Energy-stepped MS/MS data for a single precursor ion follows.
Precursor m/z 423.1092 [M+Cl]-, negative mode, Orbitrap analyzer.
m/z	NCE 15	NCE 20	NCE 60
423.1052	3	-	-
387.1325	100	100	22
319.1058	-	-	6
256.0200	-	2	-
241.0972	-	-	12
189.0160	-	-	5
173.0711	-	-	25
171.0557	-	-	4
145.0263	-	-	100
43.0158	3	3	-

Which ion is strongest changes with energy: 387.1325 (C21H18F3N2O2-) at the low end, 145.0263 (C7H4F3-) at the high end.
fragments: 387.1325 C21H18F3N2O2-, 173.0711 C10H9N2O-, 145.0263 C7H4F3-
formula: C21H19F3N2O2
smiles: c1cc(C(=O)Nc2ccc3c(c2)N(C(=O)C2CC2)CCC3)ccc1C(F)(F)F
